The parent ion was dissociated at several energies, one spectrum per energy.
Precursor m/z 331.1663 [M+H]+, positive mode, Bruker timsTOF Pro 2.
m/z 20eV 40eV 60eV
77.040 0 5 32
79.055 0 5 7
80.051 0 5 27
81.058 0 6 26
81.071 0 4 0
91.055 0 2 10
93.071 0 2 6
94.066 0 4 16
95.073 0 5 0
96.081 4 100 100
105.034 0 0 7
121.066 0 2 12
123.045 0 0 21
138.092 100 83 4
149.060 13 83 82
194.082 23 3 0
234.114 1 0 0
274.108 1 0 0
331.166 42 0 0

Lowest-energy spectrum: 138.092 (C8H12NO+) on top. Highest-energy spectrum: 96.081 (C6H10N+) on top.
Note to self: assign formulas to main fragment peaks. 194.082 C10H12NO3+, 149.060 C9H9O2+, 138.092 C8H12NO+, 123.045 C7H7O2+, 121.066 C8H9O+, 96.081 C6H10N+, 94.066 C6H8N+, 81.058 C5H7N+
What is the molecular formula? C18H22N2O4
Structure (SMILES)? Cc1noc(C)c1C(C)(C)NC(=O)Cc1ccc2c(c1)OCCO2
